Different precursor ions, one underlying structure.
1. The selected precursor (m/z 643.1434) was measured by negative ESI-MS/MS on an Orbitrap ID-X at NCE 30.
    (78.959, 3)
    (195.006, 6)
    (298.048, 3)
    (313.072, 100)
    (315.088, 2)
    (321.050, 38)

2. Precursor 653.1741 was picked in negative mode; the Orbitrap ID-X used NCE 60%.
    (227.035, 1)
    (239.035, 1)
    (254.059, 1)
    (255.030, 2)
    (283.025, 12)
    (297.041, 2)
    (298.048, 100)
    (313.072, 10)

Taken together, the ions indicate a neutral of 608.1740 from 643.1434 as [M+Cl]-, 608.1759 from 653.1741 as [M+HCOO]-.
{"formula": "C28H32O15", "fragments": "from the [M+Cl]- precursor, 313.072 C17H13O6-, 298.048 C16H10O6-", "class": "Isoflavonoids", "smiles": "COc1ccc(-c2coc3cc(OC4OC(COC5OCC(O)C(O)C5O)C(O)C(O)C4O)c(OC)c(O)c3c2=O)cc1", "name": "Kakkalide"}
